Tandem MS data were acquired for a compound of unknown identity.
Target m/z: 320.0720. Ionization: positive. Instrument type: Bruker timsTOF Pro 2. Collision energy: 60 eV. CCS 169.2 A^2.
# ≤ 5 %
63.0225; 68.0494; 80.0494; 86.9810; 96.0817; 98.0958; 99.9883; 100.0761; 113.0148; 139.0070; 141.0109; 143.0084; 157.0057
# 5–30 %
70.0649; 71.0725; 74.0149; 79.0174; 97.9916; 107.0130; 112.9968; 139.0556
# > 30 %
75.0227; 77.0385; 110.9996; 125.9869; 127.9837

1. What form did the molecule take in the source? [M+H]+
2. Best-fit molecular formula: C13H18ClNO4S
3. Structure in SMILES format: COc1cc(S(=O)(=O)N2CC(C)OC(C)C2)ccc1Cl
